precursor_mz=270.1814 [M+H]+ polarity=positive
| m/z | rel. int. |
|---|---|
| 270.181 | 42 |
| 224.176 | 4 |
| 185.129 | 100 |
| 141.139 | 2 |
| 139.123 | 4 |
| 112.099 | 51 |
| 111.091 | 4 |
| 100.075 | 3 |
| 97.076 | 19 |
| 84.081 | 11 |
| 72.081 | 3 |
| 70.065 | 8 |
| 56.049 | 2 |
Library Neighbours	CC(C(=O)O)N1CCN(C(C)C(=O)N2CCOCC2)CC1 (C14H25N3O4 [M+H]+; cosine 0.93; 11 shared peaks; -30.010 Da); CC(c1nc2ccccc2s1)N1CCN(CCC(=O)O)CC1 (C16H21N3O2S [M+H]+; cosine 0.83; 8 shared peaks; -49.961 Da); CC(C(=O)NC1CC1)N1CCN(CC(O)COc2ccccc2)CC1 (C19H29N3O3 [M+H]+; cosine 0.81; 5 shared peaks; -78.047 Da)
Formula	C13H23N3O3
Fragments	185.129 C9H17N2O2+, 112.099 C6H12N2+, 97.076 C5H9N2+
Smiles	CC(C(=O)O)N1CCN(C(C)C(=O)NC2CC2)CC1
Instrument	Orbitrap ID-X
Collision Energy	NCE 20/30/60 merged
